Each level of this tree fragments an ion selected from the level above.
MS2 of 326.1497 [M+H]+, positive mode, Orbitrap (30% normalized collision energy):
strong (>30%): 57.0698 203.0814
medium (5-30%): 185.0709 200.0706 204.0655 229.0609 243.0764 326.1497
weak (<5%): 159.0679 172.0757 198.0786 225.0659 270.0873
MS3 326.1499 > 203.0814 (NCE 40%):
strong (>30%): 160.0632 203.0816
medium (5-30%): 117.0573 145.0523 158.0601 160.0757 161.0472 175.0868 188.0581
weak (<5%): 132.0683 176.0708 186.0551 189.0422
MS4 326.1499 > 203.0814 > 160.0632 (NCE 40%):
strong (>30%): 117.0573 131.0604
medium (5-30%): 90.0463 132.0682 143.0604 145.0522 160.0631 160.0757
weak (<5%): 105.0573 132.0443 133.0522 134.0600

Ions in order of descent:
C18H20N3O3+ -(C7H9NO)-> C11H11N2O2+ -(C2H3O)-> C9H8N2O+
1. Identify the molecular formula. C18H19N3O3
2. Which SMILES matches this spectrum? COc1ccc2nccc(C(=O)Nc3cc(C(C)(C)C)no3)c2c1
